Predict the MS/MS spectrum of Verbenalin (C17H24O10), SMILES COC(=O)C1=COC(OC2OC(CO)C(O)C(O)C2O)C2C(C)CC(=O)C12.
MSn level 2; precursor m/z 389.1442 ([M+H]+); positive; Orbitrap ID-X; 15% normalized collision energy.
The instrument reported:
+++ (above 30% of base peak): 195.066 [C10H11O4+], 227.092 [C11H15O5+]
++ (5-30%): 213.076 [C10H13O5+]
+ (below 5%): 357.118 [C16H21O9+]
